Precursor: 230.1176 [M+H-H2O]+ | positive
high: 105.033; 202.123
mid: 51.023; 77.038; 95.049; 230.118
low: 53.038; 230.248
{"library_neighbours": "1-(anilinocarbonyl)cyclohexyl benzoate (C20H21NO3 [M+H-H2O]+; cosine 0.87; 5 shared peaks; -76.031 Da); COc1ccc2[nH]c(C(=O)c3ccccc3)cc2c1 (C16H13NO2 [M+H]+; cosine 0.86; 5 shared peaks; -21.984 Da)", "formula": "C14H17NO3", "precursor_ion": "C14H16NO2+", "fragments": "202.123 C13H16NO+, 105.033 C7H5O+, 95.049 C6H7O+, 77.038 C6H5+, 51.023 C4H3+", "rdbe": "7", "smiles": "c1cccc(C(=O)N2CCCC(C)(C(=O)O)C2)c1", "instrument": "Orbitrap ID-X, MSn scans merged into one pseudo-MS2", "collision_energy": "NCE 15/20/40/60 merged"}
